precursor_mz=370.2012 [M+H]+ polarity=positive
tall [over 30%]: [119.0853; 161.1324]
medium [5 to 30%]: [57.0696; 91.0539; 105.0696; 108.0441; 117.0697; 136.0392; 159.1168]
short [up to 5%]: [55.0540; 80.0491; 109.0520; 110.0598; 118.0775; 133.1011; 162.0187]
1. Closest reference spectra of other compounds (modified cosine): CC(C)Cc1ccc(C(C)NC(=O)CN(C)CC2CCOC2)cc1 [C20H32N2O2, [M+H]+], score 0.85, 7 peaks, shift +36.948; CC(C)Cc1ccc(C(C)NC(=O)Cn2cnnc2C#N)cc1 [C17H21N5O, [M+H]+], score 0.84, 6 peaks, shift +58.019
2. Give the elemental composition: C22H27NO4
3. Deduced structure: CCOC(=O)c1cc(NC(=O)C(C)c2ccc(CC(C)C)cc2)ccc1O
4. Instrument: Orbitrap ID-X
5. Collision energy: NCE 60
